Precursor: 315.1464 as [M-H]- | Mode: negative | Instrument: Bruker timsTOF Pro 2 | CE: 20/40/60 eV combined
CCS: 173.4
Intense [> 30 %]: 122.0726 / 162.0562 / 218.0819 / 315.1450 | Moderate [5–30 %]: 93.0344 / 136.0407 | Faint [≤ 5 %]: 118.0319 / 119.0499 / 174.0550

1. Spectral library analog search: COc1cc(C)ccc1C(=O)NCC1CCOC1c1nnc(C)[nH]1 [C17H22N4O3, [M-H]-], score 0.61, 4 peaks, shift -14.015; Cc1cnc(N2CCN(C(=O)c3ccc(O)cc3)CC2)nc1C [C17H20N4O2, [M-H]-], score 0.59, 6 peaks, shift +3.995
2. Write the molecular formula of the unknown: C16H20N4O3
3. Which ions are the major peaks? 218.0819 C12H12NO3-, 162.0562 C9H8NO2-, 122.0726 C6H8N3-
4. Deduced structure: COc1ccccc1C(=O)NCC1CCC(c2nc(C)n[nH]2)O1
5. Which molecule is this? 2-methoxy-N-{[(2R,5S)-5-(3-methyl-1H-1,2,4-triazol-5-yl)oxolan-2-yl]methyl}benzamide
